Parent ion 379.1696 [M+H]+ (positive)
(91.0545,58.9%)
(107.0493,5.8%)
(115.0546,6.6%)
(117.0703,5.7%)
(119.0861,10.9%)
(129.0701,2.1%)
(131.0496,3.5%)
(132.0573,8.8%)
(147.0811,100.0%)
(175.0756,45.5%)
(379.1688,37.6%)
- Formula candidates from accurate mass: C18H24FN4O2P (+0.6 ppm), C17H31O5PS (-1.7 ppm), C19H26N2O4S (+2.6 ppm); 93 CHNOPSFCl formulas within 10 ppm
- From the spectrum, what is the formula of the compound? C19H26N2O4S
- What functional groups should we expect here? amide, methoxy, sulfonamide, benzene ring, piperidine
- What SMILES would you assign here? O(C)c1ccccc1C1(C(=O)NC2CCN(S(=O)(=O)C3CC3)CC2)CC1
- Compound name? N-[1-(cyclopropanesulfonyl)piperidin-4-yl]-1-(2-methoxyphenyl)cyclopropane-1-carboxamide
- MS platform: Bruker timsTOF Pro 2
- Energy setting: stepped 20/40/60 eV
- Collision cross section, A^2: 186.4
